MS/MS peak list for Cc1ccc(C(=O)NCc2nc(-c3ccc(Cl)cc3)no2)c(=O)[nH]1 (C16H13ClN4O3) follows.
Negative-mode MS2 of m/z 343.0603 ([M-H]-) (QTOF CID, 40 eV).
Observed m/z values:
TALL [>30%] at m/z 108.0456 [C6H6NO-], 133.0413 [C7H5N2O-], 163.0512 [C8H7N2O2-].
MEDIUM [5-30%] at m/z 72.0094, 107.0606 [C6H7N2-], 151.0499 [C7H7N2O2-], 188.0449, 188.0495.
SHORT [<5%] at m/z 136.0610, 151.0535, 152.0351.
Ion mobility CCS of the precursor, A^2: 187.6
